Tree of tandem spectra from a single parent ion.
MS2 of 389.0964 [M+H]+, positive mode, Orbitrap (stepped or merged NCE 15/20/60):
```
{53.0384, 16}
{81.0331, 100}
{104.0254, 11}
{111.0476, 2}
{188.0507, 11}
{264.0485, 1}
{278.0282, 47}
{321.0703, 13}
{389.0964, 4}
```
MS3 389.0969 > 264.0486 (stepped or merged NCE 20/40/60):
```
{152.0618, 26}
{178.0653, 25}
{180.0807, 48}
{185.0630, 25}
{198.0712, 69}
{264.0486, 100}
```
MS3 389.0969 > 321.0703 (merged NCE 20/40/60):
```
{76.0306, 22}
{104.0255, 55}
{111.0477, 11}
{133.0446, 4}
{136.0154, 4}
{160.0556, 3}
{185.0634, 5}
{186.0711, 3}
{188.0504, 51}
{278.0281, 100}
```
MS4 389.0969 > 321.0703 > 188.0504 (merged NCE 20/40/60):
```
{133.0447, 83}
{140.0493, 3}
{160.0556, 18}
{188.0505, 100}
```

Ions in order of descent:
C19H18FN2O4S+ -(C4H4O)-> C15H14FN2O3S+
FORMULA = C19H17FN2O4S
SMILES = c1ccc(S(=O)(=O)Nc2ccccc2F)cc1C(=O)N(C)Cc1ccco1
